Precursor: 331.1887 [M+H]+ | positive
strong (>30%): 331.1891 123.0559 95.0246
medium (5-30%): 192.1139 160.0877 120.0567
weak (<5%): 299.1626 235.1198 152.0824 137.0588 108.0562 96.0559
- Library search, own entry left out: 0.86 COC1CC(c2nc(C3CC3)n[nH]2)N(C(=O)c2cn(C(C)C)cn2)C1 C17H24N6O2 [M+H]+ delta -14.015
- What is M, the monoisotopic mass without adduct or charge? 330.1804
- Top-ranked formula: C16H22N6O2
- Formula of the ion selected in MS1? C16H23N6O2+
- Formula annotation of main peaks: 192.1139 C10H14N3O+; 123.0559 C6H7N2O+; 95.0246 C4H3N2O+
- Functional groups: amide, methoxy, pyrrolidine, pyrazole, pyrimidine
- Structure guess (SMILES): CCn1cc(C(=O)NCC2CC(OC)CN2c2ccncn2)cn1
- MS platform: Bruker timsTOF Pro 2
- CE: stepped 20/40/60 eV
- CCS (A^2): 184.4
